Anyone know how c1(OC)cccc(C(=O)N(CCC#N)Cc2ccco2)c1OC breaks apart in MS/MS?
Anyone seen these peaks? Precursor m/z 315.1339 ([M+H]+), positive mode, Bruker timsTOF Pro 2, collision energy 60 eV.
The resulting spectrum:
>30% | 81.0338 [C5H5O+]
5-30% | 77.0387 [C6H5+] 92.0244 [C6H4O+] 121.0290 [C7H5O2+] 122.0363 [C7H6O2+]
<5% | 94.0395 [C6H6O+] 107.0126 [C6H3O2+] 165.0552 [C9H9O3+]
Ion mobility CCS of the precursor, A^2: 168.3
